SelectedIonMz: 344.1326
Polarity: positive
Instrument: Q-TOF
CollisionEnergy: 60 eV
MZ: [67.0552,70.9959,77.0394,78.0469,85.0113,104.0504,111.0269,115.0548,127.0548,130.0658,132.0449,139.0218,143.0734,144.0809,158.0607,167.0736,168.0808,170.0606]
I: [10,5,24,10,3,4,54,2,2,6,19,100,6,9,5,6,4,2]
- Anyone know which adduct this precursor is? [M+H]+
- Monoisotopic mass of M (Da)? 343.1242
- What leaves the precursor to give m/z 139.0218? C12H15NO2
- Empirical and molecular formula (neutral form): C19H21NO3S
- Degrees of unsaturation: 10
- SMILES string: Cc1cc(C(=O)N2CC(CCC(=O)O)Cc3ccccc32)c(C)s1
- Putative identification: 3-[1-(2,5-dimethylthiophene-3-carbonyl)-1,2,3,4-tetrahydroquinolin-3-yl]propanoic acid
